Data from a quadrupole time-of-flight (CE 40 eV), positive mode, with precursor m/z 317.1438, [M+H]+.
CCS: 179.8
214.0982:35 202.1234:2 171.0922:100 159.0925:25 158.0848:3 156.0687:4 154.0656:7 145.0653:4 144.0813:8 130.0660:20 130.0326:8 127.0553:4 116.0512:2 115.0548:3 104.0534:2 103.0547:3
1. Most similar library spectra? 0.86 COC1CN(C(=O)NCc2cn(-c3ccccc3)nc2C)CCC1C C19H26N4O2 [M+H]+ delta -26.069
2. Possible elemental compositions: C11H24O10 (-1.3 ppm), C17H26Cl2O (+1.4 ppm), C13H27ClFO3P (-1.6 ppm), C16H20N4OS (+2.3 ppm), C12H25FO6S (+3.0 ppm); 43 CHNOPSFCl formulas within 10 ppm
3. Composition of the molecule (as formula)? C16H20N4OS
4. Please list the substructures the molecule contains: urea; thioether; benzene ring; pyrazole
5. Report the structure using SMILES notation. Cn1cc(CNC(=O)N2CCSCC2)c(-c2ccccc2)n1
